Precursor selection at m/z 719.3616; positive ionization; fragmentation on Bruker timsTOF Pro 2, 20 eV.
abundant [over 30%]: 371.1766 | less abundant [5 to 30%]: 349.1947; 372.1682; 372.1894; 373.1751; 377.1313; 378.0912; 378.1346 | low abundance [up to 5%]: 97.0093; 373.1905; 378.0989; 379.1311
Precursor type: [2M+Na]+. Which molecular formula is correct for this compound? C19H28N2O2S. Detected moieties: amide, thiophene. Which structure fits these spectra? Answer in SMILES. CC(=O)NC1CCC(NC(=O)c2csc(C3CCCCC3)c2)CC1.
